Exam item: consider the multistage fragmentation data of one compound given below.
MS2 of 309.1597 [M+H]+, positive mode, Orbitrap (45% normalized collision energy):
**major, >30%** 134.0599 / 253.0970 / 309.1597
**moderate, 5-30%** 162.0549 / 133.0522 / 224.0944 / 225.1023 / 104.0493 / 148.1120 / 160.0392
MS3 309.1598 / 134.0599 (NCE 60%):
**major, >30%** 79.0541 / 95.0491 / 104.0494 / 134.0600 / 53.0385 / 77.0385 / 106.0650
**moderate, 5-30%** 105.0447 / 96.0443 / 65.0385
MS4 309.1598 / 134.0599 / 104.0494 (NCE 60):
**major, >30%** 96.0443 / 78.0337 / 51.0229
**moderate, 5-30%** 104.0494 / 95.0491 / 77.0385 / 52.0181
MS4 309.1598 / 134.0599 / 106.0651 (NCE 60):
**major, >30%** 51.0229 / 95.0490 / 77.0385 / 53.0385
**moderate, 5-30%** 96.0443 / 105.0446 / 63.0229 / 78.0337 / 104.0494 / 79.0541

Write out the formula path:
C19H21N2O2+, minus C11H13NO gives C8H8NO+, minus CH2O gives C7H6N+
C19H21N2O2+, minus C11H13NO gives C8H8NO+, minus CO gives C7H8N+
{"formula": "C19H20N2O2", "smiles": "CCCCN(C(=O)c1cc2nc(C)ccc2o1)c1ccccc1", "name": "N-butyl-5-methyl-N-phenylfuro[3,2-b]pyridine-2-carboxamide"}
